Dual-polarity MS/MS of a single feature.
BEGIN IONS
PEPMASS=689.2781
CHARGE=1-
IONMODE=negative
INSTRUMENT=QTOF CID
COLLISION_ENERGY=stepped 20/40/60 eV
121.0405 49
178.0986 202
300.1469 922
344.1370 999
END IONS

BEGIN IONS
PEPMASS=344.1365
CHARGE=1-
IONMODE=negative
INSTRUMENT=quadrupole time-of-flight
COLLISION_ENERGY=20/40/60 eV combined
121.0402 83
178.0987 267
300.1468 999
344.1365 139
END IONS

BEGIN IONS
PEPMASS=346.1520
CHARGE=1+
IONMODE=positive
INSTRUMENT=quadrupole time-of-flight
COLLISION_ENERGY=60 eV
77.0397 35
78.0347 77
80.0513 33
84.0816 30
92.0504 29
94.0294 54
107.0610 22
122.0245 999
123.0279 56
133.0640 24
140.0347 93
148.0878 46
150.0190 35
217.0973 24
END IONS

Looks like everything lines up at 345.1427 from 689.2781 as [2M-H]-; 345.1438 from 344.1365 as [M-H]-; 345.1447 from 346.1520 as [M+H]+ neutral.
Q: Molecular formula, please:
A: C16H19N5O4
Q: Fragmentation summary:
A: from the [M+H]+ precursor, 150.0190 C7H4NO3+, 148.0878 C8H10N3+, 122.0245 C6H4NO2+, 94.0294 C5H4NO+, 78.0347 C5H4N+
Q: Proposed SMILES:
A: COCc1nc(C2CCCCN2C(=O)c2ccc(C(=O)O)cn2)n[nH]1
Q: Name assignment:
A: 6-{2-[5-(methoxymethyl)-1H-1,2,4-triazol-3-yl]piperidine-1-carbonyl}pyridine-3-carboxylic acid
